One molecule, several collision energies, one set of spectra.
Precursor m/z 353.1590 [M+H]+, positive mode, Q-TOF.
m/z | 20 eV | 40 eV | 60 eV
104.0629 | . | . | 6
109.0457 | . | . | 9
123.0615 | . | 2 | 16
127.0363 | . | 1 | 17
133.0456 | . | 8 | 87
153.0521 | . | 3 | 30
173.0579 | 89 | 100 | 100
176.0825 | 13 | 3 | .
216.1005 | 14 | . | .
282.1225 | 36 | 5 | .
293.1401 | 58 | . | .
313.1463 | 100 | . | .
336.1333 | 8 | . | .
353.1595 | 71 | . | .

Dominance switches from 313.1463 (C17H18FN4O+) to 173.0579 (C9H8F3+) across the collision energy range.
Interpreted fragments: 313.1463 C17H18FN4O+; 293.1401 C17H17N4O+; 216.1005 C11H13F3N+; 176.0825 C9H10N3O+; 173.0579 C9H8F3+
Molecular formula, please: C17H19F3N4O
What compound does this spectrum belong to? 1-(1-methyl-1H-pyrazol-4-yl)-3-({[2-methyl-4-(trifluoromethyl)phenyl]methyl}amino)pyrrolidin-2-one
Predicted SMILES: Cc1cc(C(F)(F)F)ccc1CNC1CCN(c2cnn(C)c2)C1=O
